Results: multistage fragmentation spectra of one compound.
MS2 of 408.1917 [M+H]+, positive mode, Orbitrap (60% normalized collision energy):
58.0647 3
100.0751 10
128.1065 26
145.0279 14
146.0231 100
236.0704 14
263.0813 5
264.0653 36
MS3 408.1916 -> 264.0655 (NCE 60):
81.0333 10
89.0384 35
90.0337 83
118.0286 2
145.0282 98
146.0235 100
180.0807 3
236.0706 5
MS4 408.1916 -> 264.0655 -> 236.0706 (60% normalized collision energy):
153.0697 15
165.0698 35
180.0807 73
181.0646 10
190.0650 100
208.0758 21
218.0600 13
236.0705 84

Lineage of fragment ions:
C23H26N3O4+ -(C7H16N2O)-> C16H10NO3+ -(CO)-> C15H10NO2+
Q: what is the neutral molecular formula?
C23H25N3O4
Annotation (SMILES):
O=C(Nc1ccccc1C(=O)NCCCN1CCOCC1)c1cc2ccccc2o1
Record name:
N-(2-{[3-(morpholin-4-yl)propyl]carbamoyl}phenyl)-1-benzofuran-2-carboxamide
